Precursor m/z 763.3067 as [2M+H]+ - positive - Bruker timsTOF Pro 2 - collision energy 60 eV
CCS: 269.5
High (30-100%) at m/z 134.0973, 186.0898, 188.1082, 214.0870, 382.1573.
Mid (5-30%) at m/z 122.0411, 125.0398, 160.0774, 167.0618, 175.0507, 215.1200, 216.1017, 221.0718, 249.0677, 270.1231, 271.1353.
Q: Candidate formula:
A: C21H20FN3O3
Q: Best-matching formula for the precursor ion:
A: C42H41F2N6O6+
Q: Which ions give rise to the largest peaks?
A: 270.1231 C15H16N3O2+, 221.0718 C11H10FN2O2+, 175.0507 C9H7N2O2+, 167.0618 C8H8FN2O+, 125.0398 C7H6FO+
Q: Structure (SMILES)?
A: c1ccc(OCc2noc(C3CC(=O)N(c4ccc(CC)cc4)C3)n2)c(F)c1
